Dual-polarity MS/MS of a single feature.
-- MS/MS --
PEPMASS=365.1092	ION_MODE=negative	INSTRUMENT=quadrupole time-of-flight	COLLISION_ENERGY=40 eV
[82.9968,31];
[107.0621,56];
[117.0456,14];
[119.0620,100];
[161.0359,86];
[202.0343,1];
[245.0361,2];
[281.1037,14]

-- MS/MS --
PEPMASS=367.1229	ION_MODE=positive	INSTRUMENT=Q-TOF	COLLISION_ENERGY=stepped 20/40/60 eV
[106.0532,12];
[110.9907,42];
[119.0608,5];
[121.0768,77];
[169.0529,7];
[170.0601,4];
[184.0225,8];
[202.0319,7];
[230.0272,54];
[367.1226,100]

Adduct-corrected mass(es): 366.1165 from 365.1092 as [M-H]-, 366.1156 from 367.1229 as [M+H]+.
1. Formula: C19H18N4O2S
2. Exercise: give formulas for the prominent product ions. from the [M+H]+ precursor, 230.0272 C12H8NO2S+, 184.0225 C11H6NS+, 121.0768 C7H9N2+, 110.9907 C5H3OS+, 106.0532 C6H6N2+
3. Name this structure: N-{3-[2-(1H-imidazol-2-yl)pyrrolidine-1-carbonyl]phenyl}thiophene-2-carboxamide
4. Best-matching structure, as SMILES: c1ccsc1C(=O)Nc1cccc(C(=O)N2CCCC2c2ncc[nH]2)c1
